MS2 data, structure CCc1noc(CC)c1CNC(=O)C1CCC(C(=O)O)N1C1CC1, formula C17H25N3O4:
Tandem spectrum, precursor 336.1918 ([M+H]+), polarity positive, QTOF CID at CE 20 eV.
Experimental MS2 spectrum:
m (5 to 30%) | 265.1918
s (over 30%) | 110.0605 [C6H8NO+] 110.0969 [C7H12N+] 138.0918 [C8H12NO+] 154.0867 [C8H12NO2+] 290.1867 [C16H24N3O2+] 292.2025 [C16H26N3O2+] 336.1923 [C17H26N3O4+]
Ion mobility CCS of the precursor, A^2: 183.9
